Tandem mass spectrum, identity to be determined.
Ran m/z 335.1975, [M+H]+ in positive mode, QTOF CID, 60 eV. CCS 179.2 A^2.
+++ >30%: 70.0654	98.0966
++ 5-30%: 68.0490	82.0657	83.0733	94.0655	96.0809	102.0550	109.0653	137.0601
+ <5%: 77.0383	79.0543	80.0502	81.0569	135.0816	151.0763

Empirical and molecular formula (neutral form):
C18H26N2O4
Enter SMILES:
COc1ccc2c(c1)OCCN(C(=O)COC1CCN(C)CC1)C2
